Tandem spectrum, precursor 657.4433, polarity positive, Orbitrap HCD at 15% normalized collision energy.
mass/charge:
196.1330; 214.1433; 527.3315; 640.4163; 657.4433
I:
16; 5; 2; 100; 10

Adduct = [M+NH4]+
Formula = C33H57N3O9
Fragments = 640.4163 C33H58N3O9+
Class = Depsipeptides
Smiles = CC(C)C1OC(=O)C(C(C)C)N(C)C(=O)C(C(C)C)OC(=O)C(C(C)C)N(C)C(=O)C(C(C)C)OC(=O)C(C(C)C)N(C)C1=O
Name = Enniatin B
Main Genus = Fusarium
